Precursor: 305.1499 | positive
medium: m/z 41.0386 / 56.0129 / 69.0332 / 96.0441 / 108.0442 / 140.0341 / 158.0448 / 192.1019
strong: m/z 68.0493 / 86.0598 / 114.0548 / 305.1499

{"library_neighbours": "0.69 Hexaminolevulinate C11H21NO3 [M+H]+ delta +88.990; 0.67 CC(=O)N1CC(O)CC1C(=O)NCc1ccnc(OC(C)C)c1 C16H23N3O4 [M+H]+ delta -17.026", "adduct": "[M+H]+", "formula": "C16H20N2O4", "fragments": "192.1019 C11H14NO2+; 114.0548 C5H8NO2+; 108.0442 C6H6NO+; 96.0441 C5H6NO+; 86.0598 C4H8NO+; 68.0493 C4H6N+; 56.0129 C2H2NO+; 41.0386 C3H5+", "smiles": "CCCCOc1ccc(NC(=O)N2CC3CC2C(=O)O3)cc1", "instrument": "Orbitrap ID-X, MSn scans merged into one pseudo-MS2", "collision_energy": "merged NCE 20/30/40/60"}
